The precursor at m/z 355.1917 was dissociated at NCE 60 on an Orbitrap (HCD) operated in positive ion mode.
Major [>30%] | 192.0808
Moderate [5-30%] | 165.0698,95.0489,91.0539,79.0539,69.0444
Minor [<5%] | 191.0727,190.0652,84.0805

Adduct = [M+H-H2O]+
Formula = C23H24N4O
Smiles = N#Cc1ccccc1-c1ccc(CNC2CC(Cn3cccn3)CC2O)cc1
